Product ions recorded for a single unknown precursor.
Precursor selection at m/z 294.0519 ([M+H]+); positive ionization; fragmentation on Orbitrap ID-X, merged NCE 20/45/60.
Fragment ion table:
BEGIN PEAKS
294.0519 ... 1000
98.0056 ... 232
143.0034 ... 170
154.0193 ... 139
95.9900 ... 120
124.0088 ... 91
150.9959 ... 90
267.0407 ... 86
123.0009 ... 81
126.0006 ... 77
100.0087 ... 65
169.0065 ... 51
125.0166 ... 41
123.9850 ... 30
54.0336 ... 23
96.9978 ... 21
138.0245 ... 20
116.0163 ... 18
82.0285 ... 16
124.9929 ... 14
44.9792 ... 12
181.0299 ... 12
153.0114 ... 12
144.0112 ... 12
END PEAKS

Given [M+H]+, one obtains M = 294.0519 - 1.0073 = 293.0446 Da.
Of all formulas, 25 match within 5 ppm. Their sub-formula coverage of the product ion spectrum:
C10H10F3N3O2S +0.1 ppm, 100%
C11H14F2NO2PS -1.6 ppm, 62%
C12H14ClF2NOS -2.2 ppm, 56%
C13H12FN3S2 -3.6 ppm, 49%
C13H9F2N3OS +4.0 ppm, 78%
With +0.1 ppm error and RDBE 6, C10H10F3N3O2S fits the fragments better than the alternatives.
Taking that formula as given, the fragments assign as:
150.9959 C6H3N2OS+, loss of C4H8F3NO
125.0166 C5H5N2S+, loss of C5H6F3NO2
124.0088 C5H4N2S+, loss of C5H7F3NO2
123.0009 C5H3N2S+, loss of C5H8F3NO2
Annotated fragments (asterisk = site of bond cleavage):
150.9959 *C(=O)c1csc2cncn12
125.0166 *c1csc2cncn12
124.0088 *c1csc2cncn12
123.0009 *c1csc2cncn12
The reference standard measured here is N-(3,3,3-trifluoro-2-hydroxy-2-methylpropyl)imidazo[4,3-b][1,3]thiazole-3-carboxamide, C10H10F3N3O2S, C(=O)(NCC(C)(O)C(F)(F)F)c1csc2cncn12.
